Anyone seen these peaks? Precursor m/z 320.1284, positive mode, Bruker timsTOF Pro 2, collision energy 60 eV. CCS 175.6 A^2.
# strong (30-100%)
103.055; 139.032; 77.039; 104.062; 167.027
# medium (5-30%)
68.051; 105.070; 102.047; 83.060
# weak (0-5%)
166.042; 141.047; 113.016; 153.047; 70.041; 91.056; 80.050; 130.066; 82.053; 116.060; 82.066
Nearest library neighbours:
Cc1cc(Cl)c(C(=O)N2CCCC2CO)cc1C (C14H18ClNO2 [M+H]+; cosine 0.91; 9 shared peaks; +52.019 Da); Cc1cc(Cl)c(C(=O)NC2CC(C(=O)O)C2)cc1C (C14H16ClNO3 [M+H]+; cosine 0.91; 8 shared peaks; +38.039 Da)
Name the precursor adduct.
[M+H]+
Composition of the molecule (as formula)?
C15H18ClN5O
Which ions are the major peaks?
167.027 C9H8ClO+; 139.032 C8H8Cl+; 104.062 C8H8+; 103.055 C8H7+; 77.039 C6H5+
Name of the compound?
2-chloro-4,5-dimethyl-N-[(3R,4S)-4-(1H-1,2,3-triazol-1-yl)pyrrolidin-3-yl]benzamide
Canonical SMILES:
Cc1cc(Cl)c(C(=O)NC2CNCC2n2ccnn2)cc1C
